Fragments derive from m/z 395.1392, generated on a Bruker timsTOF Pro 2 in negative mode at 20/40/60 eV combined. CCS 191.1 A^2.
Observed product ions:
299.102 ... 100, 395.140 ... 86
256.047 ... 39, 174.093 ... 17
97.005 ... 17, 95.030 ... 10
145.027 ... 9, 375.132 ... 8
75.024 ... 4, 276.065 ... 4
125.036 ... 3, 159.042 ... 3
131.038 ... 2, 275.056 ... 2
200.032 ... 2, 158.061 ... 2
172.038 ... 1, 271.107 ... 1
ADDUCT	[M-H]-
FORMULA	C20H20F4N2O2
NAME	2-[(2-fluorophenyl)formamido]-3-methyl-N-{[3-(trifluoromethyl)phenyl]methyl}butanamide
SMILES	Fc1ccccc1C(=O)NC(C(=O)NCc1cccc(C(F)(F)F)c1)C(C)C
